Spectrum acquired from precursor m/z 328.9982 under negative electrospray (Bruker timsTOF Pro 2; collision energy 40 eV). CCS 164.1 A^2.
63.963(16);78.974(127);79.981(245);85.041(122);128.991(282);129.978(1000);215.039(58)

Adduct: [M-H]-
Formula: C10H10ClF3N2O3S
Fragments: 129.978 CH2F2NO2S-; 128.991 C6H3ClF-; 79.981 H2NO2S-
Groups: amide, sulfonamide, benzene ring, aryl fluoride, aryl chloride
Smiles: O=C(NCCNS(=O)(=O)C(F)F)c1cccc(F)c1Cl
Name: 2-chloro-N-[2-(difluoromethanesulfonamido)ethyl]-3-fluorobenzamide
